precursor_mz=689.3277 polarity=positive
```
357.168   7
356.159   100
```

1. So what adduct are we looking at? [2M+Na]+
2. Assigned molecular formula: C17H23N3O4
3. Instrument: Bruker timsTOF Pro 2
4. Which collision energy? 40 eV
5. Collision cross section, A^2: 251.8
